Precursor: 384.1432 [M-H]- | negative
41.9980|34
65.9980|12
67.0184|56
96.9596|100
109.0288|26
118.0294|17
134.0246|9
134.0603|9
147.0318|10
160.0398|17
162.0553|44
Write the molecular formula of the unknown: C17H19N7O4. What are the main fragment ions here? 162.0553 C9H8NO2-; 67.0184 C4H3O-; 41.9980 CNO-. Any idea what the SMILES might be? C1CN(C(=O)Cn2cnnn2)CCN1C(=O)Cc1nc(-c2ccco2)oc1C. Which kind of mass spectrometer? Orbitrap ID-X. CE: 60% (normalized).
